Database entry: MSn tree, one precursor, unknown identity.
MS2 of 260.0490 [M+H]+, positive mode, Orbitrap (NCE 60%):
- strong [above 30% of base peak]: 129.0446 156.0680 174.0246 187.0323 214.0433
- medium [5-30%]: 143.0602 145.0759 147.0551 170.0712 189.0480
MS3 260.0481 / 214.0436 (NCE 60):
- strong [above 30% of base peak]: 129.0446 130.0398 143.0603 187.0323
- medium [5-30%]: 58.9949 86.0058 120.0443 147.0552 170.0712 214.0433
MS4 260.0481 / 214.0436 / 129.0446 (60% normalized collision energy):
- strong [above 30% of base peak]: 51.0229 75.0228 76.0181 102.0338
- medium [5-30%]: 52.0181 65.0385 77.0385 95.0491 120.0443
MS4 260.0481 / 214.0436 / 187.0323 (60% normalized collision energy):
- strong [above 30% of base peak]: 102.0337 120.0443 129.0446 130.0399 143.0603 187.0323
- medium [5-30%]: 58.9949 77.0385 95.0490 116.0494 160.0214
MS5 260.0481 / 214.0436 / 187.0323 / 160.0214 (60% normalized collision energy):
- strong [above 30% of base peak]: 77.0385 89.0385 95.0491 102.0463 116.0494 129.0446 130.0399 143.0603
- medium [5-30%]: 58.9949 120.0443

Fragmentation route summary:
C12H10N3O2S+, minus CH2O2 gives C11H8N3S+, minus C3H3NS gives C8H5N2+
C12H10N3O2S+, minus CH2O2 gives C11H8N3S+, minus CHN gives C10H7N2S+, minus CHN gives C9H6NS+
FORMULA: C12H9N3O2S
NAME: [2-(1,3-thiazol-4-yl)-1H-benzimidazol-1-yl]acetic acid
SMILES: [nH]1c(-c2cscn2)[n+](CC(=O)[O-])c2ccccc12
